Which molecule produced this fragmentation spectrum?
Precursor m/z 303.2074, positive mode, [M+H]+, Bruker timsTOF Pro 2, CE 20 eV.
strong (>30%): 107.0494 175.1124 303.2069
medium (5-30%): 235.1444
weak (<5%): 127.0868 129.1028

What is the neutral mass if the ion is [M+H]+? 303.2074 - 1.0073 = 302.2001 Da.
Taking C18H26N2O2 from the 11 candidates at 10 ppm (+2.3 ppm error, RDBE 7).
Reading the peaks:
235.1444 C13H19N2O2+, loss of C5H8
175.1124 C12H15O+, loss of C6H12N2O
107.0494 C7H7O+, loss of C11H20N2O
Final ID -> CC1CN(Cc2ccccc2OC2CCCC2)CC1C(N)=O | C18H26N2O2
